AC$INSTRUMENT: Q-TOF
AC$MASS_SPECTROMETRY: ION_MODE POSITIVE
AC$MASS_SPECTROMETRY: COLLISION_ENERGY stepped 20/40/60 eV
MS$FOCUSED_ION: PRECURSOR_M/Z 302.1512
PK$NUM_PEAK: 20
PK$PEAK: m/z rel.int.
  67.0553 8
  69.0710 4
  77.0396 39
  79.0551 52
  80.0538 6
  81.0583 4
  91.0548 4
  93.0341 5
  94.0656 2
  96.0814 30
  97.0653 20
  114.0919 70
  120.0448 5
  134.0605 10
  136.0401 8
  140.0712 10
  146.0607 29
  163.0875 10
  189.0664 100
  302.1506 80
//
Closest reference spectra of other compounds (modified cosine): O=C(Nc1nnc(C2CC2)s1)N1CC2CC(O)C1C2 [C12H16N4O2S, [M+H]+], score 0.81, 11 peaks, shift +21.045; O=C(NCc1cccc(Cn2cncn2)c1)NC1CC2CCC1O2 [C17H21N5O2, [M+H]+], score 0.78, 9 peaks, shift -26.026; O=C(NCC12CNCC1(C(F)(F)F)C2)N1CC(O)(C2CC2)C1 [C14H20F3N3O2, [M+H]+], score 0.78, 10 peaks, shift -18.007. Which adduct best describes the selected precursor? [M+H]+. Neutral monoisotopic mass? 301.1426. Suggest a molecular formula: C16H19N3O3. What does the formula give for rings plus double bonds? 9. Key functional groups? alcohol; urea; benzene ring; piperidine; pyrrolidine. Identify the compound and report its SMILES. O=C(NCCc1noc2ccccc12)N1CC2C(CO)C2C1. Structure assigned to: (1R,5S,6R)-N-[2-(1,2-benzoxazol-3-yl)ethyl]-6-(hydroxymethyl)-3-azabicyclo[3.1.0]hexane-3-carboxamide.
